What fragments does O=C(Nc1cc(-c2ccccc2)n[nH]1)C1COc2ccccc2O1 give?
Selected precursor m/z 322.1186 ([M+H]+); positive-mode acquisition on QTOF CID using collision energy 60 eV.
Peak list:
77.0388:56 79.0543:12 81.0339:10 89.0389:14 91.0546:14 107.0495:15 109.0286:10 115.0548:86 116.0500:63 118.0654:25 135.0445:33 143.0611:24 160.0877:48 170.0722:54 172.0874:11 184.0876:16 196.0879:100
